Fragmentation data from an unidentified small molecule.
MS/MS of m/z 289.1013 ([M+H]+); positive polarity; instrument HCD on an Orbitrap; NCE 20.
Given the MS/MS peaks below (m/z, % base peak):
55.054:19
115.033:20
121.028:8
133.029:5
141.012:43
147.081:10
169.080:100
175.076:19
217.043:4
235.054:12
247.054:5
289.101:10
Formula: C15H16N2O2S
Smiles: Cc1cnc(NC(=O)c2ccccc2OCC2CC2)s1
